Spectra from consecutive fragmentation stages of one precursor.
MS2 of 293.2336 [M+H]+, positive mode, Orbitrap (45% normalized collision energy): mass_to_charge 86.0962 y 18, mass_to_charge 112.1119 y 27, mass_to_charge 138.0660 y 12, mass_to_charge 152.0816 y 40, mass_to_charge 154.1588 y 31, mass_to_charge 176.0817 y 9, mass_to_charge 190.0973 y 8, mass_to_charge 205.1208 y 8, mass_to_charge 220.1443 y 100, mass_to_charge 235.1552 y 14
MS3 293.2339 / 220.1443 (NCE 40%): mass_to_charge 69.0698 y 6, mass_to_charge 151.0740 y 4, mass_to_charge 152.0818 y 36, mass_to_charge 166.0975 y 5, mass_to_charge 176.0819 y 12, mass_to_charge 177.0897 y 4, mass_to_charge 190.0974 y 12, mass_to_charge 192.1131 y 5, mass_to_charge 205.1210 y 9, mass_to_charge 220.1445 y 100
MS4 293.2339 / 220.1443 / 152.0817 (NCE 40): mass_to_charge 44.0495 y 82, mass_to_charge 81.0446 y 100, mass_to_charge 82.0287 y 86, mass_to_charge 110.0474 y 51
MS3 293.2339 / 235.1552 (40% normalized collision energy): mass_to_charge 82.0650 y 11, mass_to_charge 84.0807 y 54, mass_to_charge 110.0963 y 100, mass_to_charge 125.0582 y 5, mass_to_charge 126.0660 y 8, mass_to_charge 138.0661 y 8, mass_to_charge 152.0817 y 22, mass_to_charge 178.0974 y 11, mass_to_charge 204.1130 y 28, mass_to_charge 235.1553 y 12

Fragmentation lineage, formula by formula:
C16H29N4O+, minus C4H11N gives C12H18N3O+, minus C5H8 gives C7H10N3O+
C16H29N4O+, minus C4H10 gives C12H19N4O+
{"formula": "C16H28N4O", "smiles": "COc1c(C)ncnc1N1CCC(CN(C)C(C)C)CC1"}
